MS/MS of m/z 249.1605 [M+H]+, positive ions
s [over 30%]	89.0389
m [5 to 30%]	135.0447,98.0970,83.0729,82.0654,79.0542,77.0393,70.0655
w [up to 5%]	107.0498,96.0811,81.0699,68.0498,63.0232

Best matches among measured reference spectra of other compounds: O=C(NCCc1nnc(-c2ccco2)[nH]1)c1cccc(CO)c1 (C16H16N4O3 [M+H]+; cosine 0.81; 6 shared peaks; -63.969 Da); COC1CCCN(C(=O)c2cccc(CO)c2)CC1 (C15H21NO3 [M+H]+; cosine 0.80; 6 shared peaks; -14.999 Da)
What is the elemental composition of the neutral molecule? C14H20N2O2
Substructure-indicative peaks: 77.0393 = phenyl
Rings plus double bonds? 6
What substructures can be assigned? amide, alcohol, secondary amine, benzene ring, piperidine
Tentative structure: N(C(=O)c1cccc(CO)c1)C1CCCNC1C
MS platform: Bruker timsTOF Pro 2
CE: 60 eV
Collision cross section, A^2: 163.4
